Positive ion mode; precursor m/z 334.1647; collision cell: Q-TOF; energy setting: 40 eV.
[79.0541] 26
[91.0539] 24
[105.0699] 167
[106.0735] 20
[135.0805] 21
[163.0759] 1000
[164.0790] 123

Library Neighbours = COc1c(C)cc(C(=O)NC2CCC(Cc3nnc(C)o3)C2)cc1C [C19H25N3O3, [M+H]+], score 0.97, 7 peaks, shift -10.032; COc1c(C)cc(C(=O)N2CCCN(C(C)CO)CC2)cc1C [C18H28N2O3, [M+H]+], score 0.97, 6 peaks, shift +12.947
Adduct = [M+H]+
Formula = C18H23NO5
Fragments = 163.0759 C10H11O2+, 105.0699 C8H9+
Groups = carboxylic acid, amide, methoxy, benzene ring, pyrrolidine
Name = (3aS,7aS)-2-(4-methoxy-3,5-dimethylbenzoyl)-octahydropyrano[3,4-c]pyrrole-7a-carboxylic acid
Smiles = COc1c(C)cc(C(=O)N2CC3COCCC3(C(=O)O)C2)cc1C
